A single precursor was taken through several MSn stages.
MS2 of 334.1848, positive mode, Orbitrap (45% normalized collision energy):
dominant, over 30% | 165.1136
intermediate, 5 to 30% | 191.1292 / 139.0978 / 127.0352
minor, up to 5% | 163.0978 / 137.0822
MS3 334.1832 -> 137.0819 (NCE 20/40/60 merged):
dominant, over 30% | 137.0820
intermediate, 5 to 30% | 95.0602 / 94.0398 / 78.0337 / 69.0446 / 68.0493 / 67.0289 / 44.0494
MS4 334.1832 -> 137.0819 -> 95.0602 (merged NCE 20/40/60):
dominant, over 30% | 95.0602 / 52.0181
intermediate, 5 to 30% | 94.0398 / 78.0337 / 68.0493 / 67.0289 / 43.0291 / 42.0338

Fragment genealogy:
C17H22F2N5+ -(C11H13F2N)-> C6H9N4+ -(CH2N2)-> C5H7N2+
ADDUCT	[M+H]+
FORMULA	C17H21F2N5
SMILES	CCNc1ccnc(N2CCN(Cc3ccc(F)c(F)c3)CC2)n1
